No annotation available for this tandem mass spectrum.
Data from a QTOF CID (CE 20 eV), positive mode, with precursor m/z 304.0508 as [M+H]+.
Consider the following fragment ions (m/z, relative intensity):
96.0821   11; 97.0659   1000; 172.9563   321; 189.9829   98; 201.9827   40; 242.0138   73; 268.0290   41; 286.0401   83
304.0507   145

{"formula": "C13H15Cl2NO3", "smiles": "CC1OCCC1(O)CNC(=O)c1cc(Cl)ccc1Cl"}
